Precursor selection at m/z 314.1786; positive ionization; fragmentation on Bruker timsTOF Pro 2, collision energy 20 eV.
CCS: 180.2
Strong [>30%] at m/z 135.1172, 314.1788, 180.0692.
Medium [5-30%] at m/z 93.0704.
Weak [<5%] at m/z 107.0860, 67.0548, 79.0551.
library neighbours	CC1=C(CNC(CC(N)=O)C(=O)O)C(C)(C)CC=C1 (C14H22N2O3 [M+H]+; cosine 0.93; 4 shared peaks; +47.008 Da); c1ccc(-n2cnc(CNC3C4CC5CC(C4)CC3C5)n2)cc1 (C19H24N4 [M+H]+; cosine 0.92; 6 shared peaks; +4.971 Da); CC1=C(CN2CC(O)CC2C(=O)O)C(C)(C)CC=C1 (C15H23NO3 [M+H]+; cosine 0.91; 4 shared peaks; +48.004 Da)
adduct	[M+H]+
formula	C16H27NO3S
fragments	180.0692 C6H14NO3S+, 135.1172 C10H15+, 93.0704 C7H9+
smiles	CC(C)CS(=O)(=O)CC(=O)NC1CC2CC1C1CCCC21
